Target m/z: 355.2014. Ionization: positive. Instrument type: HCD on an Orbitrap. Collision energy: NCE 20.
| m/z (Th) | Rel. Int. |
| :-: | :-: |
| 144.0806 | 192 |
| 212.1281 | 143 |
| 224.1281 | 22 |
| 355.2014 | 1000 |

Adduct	[M+H]+
Candidate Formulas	C21H26N2O3 (-0.6 ppm), C17H30F3O2P (+1.6 ppm), C15H27N6O2P (+2.3 ppm), C16H26F4N2O2 (+3.1 ppm); 19 CHNOPSFCl formulas within 5 ppm
Formula	C21H26N2O3
Groups	ester, alcohol, methoxy, tertiary amine, benzene ring, indole, piperidine
Smiles	c1ccc2[nH]c3c(c2c1)CCN1CC2CCC(O)C(C(=O)OC)C2CC31
Reported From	Catharanthus roseus, Rauvolfia serpentina, Uncaria callophylla and 35 more
